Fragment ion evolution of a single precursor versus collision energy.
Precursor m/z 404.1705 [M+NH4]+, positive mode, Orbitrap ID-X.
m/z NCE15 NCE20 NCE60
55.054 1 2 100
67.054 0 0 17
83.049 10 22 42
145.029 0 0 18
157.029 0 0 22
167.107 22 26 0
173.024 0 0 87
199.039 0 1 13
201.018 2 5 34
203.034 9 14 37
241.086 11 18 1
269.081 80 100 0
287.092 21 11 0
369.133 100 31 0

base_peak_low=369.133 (C21H21O6+); base_peak_high=55.054 (C4H7+)
Q: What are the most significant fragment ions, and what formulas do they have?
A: 369.133 C21H21O6+; 287.092 C16H15O5+; 269.081 C16H13O4+; 241.086 C15H13O3+; 203.034 C11H7O4+; 201.018 C11H5O4+; 199.039 C12H7O3+; 173.024 C10H5O3+
Q: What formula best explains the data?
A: C21H22O7
Q: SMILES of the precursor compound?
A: CC=C(C)C(=O)OC(COc1c2occc2cc2ccc(=O)oc12)C(C)(C)O
Q: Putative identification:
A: Tomasin
